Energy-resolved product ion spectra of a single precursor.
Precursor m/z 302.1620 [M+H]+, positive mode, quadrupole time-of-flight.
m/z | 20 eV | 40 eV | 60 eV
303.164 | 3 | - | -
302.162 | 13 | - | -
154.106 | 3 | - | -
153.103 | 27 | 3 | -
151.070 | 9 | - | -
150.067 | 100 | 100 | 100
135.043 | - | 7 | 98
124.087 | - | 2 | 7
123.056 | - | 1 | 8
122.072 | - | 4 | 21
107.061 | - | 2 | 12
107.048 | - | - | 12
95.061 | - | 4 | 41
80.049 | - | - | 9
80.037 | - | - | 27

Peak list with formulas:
153.103 C8H13N2O+, 150.067 C7H8N3O+, 122.072 C6H8N3+, 107.061 C6H7N2+, 95.061 C5H7N2+, 80.037 C4H4N2+
Formula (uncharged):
C15H19N5O2
Any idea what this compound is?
(2S,3S)-N-(2-ethylpyrimidin-5-yl)-2-(1-methyl-1H-pyrazol-4-yl)oxolane-3-carboxamide
SMILES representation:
CCc1ncc(NC(=O)C2CCOC2c2cnn(C)c2)cn1
